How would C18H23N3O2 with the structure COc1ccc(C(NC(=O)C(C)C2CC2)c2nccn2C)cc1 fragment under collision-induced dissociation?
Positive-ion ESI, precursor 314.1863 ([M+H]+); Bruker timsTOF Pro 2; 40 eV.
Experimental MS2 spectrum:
* 98.0602,4 <C5H8NO+>
* 136.0760,3 <C8H10NO+>
* 157.0768,6 <C10H9N2+>
* 158.0844,13 <C10H10N2+>
* 160.0769,4 <C10H10NO+>
* 170.0847,44 <C11H10N2+>
* 185.0720,4 <C11H9N2O+>
* 186.0796,55 <C11H10N2O+>
* 192.0942,2
* 201.1031,100 <C12H13N2O+>
CCS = 177.8
